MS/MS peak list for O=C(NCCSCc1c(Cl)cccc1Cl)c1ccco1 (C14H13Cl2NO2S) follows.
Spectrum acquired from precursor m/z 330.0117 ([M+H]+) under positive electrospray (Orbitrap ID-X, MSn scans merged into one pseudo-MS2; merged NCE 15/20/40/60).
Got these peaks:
330.012 / 0.04; 218.980 / 0.38; 158.976 / 1.00; 138.055 / 0.40; 132.961 / 0.02; 124.007 / 0.08; 122.999 / 0.19; 99.000 / 0.06; 96.984 / 0.03; 95.013 / 0.52; 89.038 / 0.21; 72.984 / 0.07; 63.023 / 0.02
